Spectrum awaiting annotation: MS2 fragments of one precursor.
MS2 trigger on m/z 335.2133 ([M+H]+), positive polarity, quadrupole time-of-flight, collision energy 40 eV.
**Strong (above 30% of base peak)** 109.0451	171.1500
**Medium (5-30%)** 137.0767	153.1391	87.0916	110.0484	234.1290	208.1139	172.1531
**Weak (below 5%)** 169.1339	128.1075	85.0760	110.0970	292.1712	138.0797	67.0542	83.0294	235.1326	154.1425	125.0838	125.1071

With [M+H]+ as the ion type, we get M = 335.2133 - 1.0073 = 334.2060.
19 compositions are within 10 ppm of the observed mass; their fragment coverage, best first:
C19H27FN2O2 +1.1 ppm, 90%
C12H24F2N8O +5.7 ppm, 90%
C15H23FN8 +9.1 ppm, 65%
C17H26F4N2 +8.4 ppm, 62%
The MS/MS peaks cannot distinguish C19H27FN2O2 from C12H24F2N8O. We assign C19H27FN2O2 (+1.1 ppm error, RDBE 7).
Which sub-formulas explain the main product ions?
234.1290 C14H17FNO+, loss of C5H11NO
208.1139 C12H15FNO+, loss of C7H13NO
171.1500 C9H19N2O+, loss of C10H9FO
169.1339 C9H17N2O+, loss of C10H11FO
153.1391 C9H17N2+, loss of C10H11FO2
137.0767 C9H10F+, loss of C10H18N2O2
128.1075 C7H14NO+, loss of C12H14FNO
109.0451 C7H6F+, loss of C12H22N2O2; fluorobenzyl
87.0916 C4H11N2+, loss of C15H17FO2
Possible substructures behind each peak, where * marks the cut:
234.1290 *CCN(CC*)C(=O)C(C)Cc1cccc(F)c1
171.1500 *N1CCN(C2CCCC2O)CC1
169.1339 *N1CCN(C2CCCC2O)CC1
153.1391 *C1CCCC1N1CCN(*)CC1
Formula C19H27FN2O2 - structure CC(Cc1cccc(F)c1)C(=O)N1CCN(C2CCCC2O)CC1.
